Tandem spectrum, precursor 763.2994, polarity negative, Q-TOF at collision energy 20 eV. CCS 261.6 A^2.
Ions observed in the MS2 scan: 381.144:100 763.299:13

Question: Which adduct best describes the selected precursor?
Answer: [2M-H]-
Question: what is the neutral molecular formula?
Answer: C21H22N2O5
